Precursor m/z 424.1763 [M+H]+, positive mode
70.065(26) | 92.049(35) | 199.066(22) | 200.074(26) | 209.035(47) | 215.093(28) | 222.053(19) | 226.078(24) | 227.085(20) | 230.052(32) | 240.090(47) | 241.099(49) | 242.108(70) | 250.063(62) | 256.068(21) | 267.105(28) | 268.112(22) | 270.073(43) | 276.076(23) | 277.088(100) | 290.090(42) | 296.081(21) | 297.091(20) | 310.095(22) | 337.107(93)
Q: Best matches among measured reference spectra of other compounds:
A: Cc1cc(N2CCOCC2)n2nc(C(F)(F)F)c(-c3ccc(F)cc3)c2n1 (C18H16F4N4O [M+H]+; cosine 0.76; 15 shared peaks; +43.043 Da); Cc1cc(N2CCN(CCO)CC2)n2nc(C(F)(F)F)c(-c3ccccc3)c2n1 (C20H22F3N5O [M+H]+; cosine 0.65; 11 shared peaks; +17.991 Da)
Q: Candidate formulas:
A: C20H21F4N5O (+1.9 ppm), C19H27Cl2N7 (-3.5 ppm), C22H22FN5O3 (-3.9 ppm), C18H30ClNO8 (+7.2 ppm), C23H31Cl2NO2 (-9.8 ppm); 147 CHNOPSFCl formulas within 10 ppm
Q: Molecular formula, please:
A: C20H21F4N5O
Q: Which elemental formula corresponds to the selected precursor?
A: C20H22F4N5O+
Q: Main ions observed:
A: 337.107 C16H13F4N4+; 92.049 C6H6N+; 70.065 C4H8N+
Q: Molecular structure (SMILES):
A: Cc1cc(N2CCN(CCO)CC2)n2nc(C(F)(F)F)c(-c3ccc(F)cc3)c2n1
Q: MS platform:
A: Bruker timsTOF Pro 2
Q: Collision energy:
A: 60 eV
Q: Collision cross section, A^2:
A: 196.5
